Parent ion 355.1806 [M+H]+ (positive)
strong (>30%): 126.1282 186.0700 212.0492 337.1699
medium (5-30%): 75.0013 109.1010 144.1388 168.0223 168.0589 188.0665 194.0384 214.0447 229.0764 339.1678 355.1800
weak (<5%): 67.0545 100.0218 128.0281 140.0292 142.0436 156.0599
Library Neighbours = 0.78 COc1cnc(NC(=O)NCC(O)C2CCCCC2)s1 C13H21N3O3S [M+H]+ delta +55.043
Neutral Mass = 354.1726
Candidate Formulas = C16H26N4O3S (+2.2 ppm), C13H25ClF2N6O (-3.7 ppm), C15H29Cl2FN4 (-5.7 ppm), C13H30N4O3S2 (-7.4 ppm), C15H25F3N2O4 (-9.4 ppm); 50 CHNOPSFCl formulas within 10 ppm
Formula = C16H26N4O3S
Groups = alcohol; urea
Smiles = O=C(NCC1(O)CCCCCC1)Nc1nnc(C2CCOCC2)s1
Instrument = Bruker timsTOF Pro 2
Collision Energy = 20/40/60 eV combined
Ccs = 190.6
